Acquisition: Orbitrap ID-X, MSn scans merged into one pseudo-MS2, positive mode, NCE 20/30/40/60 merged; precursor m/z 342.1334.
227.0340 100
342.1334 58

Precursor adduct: [M+Na]+
How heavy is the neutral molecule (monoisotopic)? 319.1445
Formula: C15H18FN5O2
Which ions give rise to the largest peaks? 227.0340 C9H5FN4NaO+
Mass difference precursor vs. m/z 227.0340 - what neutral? C6H13NO
What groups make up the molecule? urea; pyridine; pyrazole; aryl fluoride
Structure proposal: CC1COCCCN1C(=O)Nc1ccn(-c2ncccc2F)n1
